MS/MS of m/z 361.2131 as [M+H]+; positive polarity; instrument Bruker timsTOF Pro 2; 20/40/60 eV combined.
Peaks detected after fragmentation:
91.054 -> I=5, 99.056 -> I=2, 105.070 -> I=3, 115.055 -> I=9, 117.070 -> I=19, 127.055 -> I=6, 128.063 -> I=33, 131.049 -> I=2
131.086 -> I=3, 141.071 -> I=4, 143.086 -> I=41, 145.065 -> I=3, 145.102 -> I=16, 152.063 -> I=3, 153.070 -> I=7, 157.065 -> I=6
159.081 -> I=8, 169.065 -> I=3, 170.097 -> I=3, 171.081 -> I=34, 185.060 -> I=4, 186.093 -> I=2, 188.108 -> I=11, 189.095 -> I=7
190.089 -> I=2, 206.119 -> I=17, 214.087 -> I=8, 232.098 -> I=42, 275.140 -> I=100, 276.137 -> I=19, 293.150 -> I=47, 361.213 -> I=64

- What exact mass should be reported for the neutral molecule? 360.2049
- Loss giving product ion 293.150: C5H8
- What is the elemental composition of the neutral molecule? C20H28N2O4
- What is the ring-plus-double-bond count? 8
- SMILES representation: C(=O)(NCCOC1CCCC1)N1CCC(c2ccccc2C(=O)O)CC1
